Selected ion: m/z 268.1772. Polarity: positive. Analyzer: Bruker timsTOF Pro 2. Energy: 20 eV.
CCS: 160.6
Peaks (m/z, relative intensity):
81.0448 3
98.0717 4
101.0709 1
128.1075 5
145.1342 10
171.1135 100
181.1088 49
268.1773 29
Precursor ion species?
[M+H]+
Q: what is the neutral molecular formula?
C12H21N5O2
How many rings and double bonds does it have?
5
Structure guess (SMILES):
CC(CNC(=O)NCc1cc[nH]n1)N1CCOCC1
Any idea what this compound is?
1-[2-(morpholin-4-yl)propyl]-3-[(1H-pyrazol-3-yl)methyl]urea
